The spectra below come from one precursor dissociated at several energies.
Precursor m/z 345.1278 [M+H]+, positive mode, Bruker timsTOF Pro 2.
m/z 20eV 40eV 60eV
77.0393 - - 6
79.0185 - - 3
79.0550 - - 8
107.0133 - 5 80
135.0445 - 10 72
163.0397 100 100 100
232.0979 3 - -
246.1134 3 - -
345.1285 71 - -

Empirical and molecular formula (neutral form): C18H20N2O3S
Predicted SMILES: Cc1csc(C2CCCCN2C(=O)c2ccc3c(c2)OCCO3)n1
